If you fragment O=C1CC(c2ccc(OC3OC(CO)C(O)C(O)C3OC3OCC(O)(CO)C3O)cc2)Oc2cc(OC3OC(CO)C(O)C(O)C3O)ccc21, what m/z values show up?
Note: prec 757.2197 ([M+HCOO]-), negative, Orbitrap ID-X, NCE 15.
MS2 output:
above 30% of base peak	549.159 [C26H29O13-]
5-30%	329.231 / 711.211 [C32H39O18-]
